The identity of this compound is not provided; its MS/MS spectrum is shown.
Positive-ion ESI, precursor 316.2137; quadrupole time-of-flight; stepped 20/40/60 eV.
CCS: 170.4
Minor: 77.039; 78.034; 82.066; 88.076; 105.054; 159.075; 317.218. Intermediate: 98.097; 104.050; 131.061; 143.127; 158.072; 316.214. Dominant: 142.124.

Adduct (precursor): [M+H]+. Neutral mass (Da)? 315.2059. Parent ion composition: C17H26N5O+. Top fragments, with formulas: 158.072 C9H8N3+, 142.124 C8H16NO+, 104.050 C7H6N+. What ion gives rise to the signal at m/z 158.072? C9H8N3+. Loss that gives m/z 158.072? C8H18N2O. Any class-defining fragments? 77.039 = phenyl. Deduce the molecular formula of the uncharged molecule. C17H25N5O. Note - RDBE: 8. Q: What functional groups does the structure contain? alcohol, secondary amine, tertiary amine, benzene ring, piperidine. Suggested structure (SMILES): OCCN1CCC(CNCc2ccc(-n3cncn3)cc2)CC1. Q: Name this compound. 2-{4-[({[4-(1H-1,2,4-triazol-1-yl)phenyl]methyl}amino)methyl]piperidin-1-yl}ethan-1-ol.
